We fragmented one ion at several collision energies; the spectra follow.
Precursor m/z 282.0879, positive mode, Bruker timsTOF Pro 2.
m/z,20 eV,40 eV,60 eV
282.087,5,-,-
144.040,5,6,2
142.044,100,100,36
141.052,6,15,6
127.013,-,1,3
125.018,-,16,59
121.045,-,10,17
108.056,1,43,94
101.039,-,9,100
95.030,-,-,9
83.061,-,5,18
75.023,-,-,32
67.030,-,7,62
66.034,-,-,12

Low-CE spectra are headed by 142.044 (C5H8N3S+); high-CE spectra are headed by 101.039 (C8H5+).
What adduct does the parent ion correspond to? [M+H]+. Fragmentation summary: 142.044 C5H8N3S+; 141.052 C8H7F2+; 125.018 C5H5N2S+; 121.045 C8H6F+; 108.056 C5H6N3+; 101.039 C8H5+; 75.023 C6H3+. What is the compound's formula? C13H13F2N3S. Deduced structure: Cc1cc(N)nc(SC(C)c2c(F)cccc2F)n1.
